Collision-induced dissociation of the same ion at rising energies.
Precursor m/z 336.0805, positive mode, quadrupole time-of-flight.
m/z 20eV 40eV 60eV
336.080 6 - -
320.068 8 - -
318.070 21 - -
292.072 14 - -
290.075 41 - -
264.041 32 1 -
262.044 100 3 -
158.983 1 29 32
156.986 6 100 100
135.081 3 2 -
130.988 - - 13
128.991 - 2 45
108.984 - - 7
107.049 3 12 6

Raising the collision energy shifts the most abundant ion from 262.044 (C14H10ClFNO+) to 156.986 (C7H3ClFO+).
1. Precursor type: [M+H]+
2. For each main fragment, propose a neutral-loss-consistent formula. 318.070 C17H14ClFNO2+, 290.075 C16H14ClFNO+, 262.044 C14H10ClFNO+, 156.986 C7H3ClFO+, 128.991 C6H3ClF+
3. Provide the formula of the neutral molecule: C17H15ClFNO3
4. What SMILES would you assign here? CC(Cc1ccc(NC(=O)c2ccc(Cl)cc2F)cc1)C(=O)O
